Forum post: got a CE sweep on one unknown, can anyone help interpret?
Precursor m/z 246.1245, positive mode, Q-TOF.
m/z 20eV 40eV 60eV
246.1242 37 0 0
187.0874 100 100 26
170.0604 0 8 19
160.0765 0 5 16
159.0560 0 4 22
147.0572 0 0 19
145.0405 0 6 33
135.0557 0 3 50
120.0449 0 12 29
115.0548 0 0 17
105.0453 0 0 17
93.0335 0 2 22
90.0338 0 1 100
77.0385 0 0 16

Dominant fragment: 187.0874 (C11H11N2O+) at low energy, 90.0338 (C6H4N+) at high energy.
- Ionized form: [M+H]+
- Fragment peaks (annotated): 187.0874 C11H11N2O+; 170.0604 C11H8NO+; 160.0765 C10H10NO+; 159.0560 C9H7N2O+; 147.0572 C8H7N2O+; 145.0405 C8H5N2O+; 135.0557 C7H7N2O+; 120.0449 C7H6NO+
- Formula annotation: C13H15N3O2
- Compound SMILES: CNC(=O)C1CCCN1c1nc2ccccc2o1
